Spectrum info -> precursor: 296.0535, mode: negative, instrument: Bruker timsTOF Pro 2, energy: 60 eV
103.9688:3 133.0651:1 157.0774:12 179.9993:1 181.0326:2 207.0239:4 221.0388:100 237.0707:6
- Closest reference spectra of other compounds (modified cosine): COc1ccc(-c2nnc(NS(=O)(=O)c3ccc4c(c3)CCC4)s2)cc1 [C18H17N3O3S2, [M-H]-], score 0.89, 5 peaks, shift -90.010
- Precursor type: [M-H]-
- neutral_monoisotopic_mass: 297.0606
- Elemental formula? C12H15N3O2S2
- SMILES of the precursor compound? CC(C)(C)c1ccc(S(=O)(=O)Nc2nncs2)cc1
